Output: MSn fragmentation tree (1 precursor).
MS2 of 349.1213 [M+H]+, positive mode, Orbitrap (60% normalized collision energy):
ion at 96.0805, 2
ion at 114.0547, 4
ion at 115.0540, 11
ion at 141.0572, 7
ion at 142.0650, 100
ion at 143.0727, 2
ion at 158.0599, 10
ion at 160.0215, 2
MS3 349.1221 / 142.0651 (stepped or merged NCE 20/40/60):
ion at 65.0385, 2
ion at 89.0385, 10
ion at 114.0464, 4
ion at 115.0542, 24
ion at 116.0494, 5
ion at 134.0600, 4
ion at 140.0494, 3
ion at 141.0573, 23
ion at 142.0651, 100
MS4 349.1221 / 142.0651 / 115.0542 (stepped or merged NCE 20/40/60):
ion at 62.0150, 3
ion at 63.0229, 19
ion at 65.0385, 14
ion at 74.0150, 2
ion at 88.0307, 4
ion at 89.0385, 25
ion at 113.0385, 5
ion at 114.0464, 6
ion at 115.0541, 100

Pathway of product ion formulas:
C17H21N2O4S+, minus C7H13NO4S gives C10H8N+, minus CHN gives C9H7+
Question: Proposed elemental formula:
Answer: C17H20N2O4S
Question: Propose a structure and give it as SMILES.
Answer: CCC1C(C(=O)O)CCN1S(=O)(=O)c1c(C)ccc2cccnc12
